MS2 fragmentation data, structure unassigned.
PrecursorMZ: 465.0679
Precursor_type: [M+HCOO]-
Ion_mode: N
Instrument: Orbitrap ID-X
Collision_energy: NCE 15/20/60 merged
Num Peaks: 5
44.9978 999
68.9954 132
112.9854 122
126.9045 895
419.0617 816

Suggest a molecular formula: C19H21IN2O. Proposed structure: O=C(NC1CCN(Cc2ccccc2)CC1)c1ccc(I)cc1. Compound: 4-IBP.
